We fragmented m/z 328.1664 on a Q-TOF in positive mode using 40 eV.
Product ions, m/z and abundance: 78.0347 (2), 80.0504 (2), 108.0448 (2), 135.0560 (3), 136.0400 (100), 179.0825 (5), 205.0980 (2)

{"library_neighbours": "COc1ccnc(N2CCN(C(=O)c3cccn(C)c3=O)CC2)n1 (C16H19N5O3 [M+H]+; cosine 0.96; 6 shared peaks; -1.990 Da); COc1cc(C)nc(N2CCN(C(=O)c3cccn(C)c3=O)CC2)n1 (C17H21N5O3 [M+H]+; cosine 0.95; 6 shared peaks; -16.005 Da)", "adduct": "[M+H]+", "neutral_mass": "327.1583", "formula": "C18H21N3O3", "fragments": "179.0825 C9H11N2O2+; 136.0400 C7H6NO2+", "smiles": "COc1ccccc1N1CCN(C(=O)c2cccn(C)c2=O)CC1"}
